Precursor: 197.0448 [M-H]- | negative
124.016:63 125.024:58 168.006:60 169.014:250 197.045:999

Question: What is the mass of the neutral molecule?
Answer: 198.0528
Question: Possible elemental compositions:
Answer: C7H12F2O2S (-2.7 ppm), C10H11FOS (+3.1 ppm), C9H10O5 (-3.8 ppm), C5H6F4N4 (-4.0 ppm)
Question: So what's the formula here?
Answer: C9H10O5
Question: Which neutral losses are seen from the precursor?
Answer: C2H4 (ethylene) to 169.014
Question: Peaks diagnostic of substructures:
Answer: 169.014 = gallate
Question: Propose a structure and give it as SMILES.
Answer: CCOC(=O)c1cc(O)c(O)c(O)c1
Question: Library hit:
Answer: Ethyl gallate
Question: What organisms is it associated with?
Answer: Terminalia chebula, Haematoxylum campechianum, Toona sinensis, among others
Question: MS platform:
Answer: Orbitrap ID-X
Question: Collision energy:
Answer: 20% (normalized)
